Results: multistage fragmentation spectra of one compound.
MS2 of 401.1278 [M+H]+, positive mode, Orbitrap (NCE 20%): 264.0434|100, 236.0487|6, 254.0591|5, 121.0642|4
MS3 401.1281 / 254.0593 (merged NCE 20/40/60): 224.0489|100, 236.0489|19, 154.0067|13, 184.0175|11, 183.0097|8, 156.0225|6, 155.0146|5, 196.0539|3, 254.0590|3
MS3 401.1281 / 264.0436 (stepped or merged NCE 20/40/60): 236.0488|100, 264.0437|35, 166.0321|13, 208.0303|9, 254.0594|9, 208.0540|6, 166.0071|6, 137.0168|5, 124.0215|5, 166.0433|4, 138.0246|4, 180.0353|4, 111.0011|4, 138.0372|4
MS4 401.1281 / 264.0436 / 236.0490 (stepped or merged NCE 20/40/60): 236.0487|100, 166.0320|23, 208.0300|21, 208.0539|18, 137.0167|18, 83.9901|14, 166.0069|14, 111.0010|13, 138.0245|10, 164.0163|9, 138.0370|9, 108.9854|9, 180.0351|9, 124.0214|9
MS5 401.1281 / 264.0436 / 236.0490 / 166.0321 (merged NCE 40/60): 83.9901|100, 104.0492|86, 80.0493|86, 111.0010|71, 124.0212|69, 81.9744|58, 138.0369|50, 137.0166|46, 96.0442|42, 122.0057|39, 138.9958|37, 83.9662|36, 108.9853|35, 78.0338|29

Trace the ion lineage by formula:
C19H21N4O4S+, minus C8H11NO gives C11H10N3O3S+, minus CO gives C10H10N3O2S+
MolecularFormula: C19H20N4O4S. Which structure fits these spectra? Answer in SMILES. c1(=O)c2c(cnn1CC(=O)NCc1cccc(OC)c1)SCC(=O)N2C1CC1.
